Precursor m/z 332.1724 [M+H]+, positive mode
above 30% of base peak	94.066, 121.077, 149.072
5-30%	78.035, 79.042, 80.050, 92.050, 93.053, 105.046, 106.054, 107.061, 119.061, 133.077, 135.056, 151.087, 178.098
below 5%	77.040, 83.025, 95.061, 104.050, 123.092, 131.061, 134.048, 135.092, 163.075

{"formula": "C16H21N5O3", "groups": "amide; pyridine; morpholine", "smiles": "Cc1noc(C2CN(C(=O)c3cnccc3N(C)C)CC(C)O2)n1", "instrument": "Bruker timsTOF Pro 2", "collision_energy": "60 eV", "ccs": "181.2"}
